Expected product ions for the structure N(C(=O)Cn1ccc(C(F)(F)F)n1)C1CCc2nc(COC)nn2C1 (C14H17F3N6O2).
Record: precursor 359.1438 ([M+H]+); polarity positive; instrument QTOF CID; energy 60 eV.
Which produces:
Peak m/z	Height	Annotation
77.039	0.052
78.035	0.031
80.050	0.054
93.045	0.038	C5H5N2+
106.066	0.021
107.061	0.047
134.072	1.000	C7H8N3+
149.033	0.039	C5H4F3N2+
CCS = 173.0
